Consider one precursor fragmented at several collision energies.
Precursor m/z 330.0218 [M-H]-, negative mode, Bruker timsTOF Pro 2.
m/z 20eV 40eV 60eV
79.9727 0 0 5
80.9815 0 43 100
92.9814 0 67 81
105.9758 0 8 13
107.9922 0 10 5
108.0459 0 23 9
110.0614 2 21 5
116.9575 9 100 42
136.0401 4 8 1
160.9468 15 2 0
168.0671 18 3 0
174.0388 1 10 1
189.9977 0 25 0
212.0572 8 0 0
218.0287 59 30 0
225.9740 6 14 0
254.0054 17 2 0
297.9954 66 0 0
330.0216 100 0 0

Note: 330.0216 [C13H13ClNO5S-] is the top peak at low CE, replaced by 80.9815 [C4HS-] once the energy is high.
FORMULA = C13H14ClNO5S
SMILES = COC(=O)C(NC(=O)c1ccc(Cl)s1)C1CC(C(=O)O)C1
